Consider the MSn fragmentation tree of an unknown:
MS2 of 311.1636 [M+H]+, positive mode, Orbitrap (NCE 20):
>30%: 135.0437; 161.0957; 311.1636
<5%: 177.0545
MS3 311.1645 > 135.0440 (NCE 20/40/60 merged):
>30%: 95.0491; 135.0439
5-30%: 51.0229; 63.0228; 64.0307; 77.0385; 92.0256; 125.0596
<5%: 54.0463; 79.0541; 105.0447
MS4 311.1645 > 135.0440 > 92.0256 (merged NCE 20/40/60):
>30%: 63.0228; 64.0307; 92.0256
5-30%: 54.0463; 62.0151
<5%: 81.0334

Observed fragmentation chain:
C20H23O3+ -(C12H16O)-> C8H7O2+ -(C2H3O)-> C6H4O+
{"formula": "C20H22O3", "smiles": "COc1ccc(C(=O)CC(=O)c2ccc(C(C)(C)C)cc2)cc1", "name": "Avobenzone"}
